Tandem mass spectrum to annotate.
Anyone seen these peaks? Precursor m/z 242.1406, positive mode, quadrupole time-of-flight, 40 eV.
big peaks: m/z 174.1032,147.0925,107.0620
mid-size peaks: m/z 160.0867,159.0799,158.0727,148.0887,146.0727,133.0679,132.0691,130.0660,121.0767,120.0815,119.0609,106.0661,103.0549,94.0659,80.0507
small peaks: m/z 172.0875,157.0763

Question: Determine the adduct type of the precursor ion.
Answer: [M+H]+
Question: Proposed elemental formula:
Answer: C13H15N5
Question: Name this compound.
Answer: 1-(1-{5H,6H,7H-cyclopenta[d]pyrimidin-4-yl}azetidin-3-yl)-1H-pyrazole
Question: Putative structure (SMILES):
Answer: c12ncnc(N3CC(n4cccn4)C3)c1CCC2
